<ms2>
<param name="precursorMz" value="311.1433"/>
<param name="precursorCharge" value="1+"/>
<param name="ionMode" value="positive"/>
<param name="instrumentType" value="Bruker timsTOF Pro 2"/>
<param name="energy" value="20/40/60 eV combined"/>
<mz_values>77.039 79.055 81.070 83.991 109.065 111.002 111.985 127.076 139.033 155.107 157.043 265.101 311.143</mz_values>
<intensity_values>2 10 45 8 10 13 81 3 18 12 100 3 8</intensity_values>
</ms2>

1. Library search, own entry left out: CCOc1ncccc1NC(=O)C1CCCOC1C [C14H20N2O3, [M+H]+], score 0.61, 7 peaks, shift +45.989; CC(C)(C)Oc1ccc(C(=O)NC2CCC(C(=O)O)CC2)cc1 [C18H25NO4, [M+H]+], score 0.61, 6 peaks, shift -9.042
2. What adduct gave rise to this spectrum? [M+H]+
3. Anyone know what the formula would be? C15H22N2O3S
4. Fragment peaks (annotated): 157.043 C6H9N2OS+, 139.033 C6H7N2S+, 111.985 C4H2NOS+, 111.002 C4H3N2S+, 81.070 C6H9+
5. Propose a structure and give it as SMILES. CCOC(=O)C1CCC(N(CC)C(=O)c2cscn2)CC1
